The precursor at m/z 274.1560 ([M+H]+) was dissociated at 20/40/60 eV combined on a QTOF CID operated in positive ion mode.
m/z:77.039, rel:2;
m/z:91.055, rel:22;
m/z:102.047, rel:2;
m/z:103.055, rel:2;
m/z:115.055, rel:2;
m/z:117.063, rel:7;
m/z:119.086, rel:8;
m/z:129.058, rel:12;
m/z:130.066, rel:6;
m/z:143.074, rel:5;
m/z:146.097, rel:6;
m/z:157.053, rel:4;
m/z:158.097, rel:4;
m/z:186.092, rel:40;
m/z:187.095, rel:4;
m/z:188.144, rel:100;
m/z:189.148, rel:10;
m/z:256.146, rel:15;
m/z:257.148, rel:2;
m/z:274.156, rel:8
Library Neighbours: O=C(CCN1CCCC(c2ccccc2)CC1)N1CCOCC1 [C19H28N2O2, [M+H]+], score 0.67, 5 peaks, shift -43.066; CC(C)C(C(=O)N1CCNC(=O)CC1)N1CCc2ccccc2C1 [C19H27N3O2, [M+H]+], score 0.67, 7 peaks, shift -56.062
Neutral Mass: 273.1477
Candidate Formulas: C12H20FN3O3 (-0.5 ppm), C15H19N3O2 (+3.6 ppm), C12H23N3O2S (-8.7 ppm), C10H17F2N7 (-9.6 ppm); 14 CHNOPSFCl formulas within 10 ppm
Formula: C15H19N3O2
Precursor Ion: C15H20N3O2+
Diagnostic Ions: 91.055 = benzyl/tropylium; 77.039 = phenyl
Rdbe: 8
Smiles: CCCc1c(C(=O)O)nnn1-c1cccc(C(C)C)c1
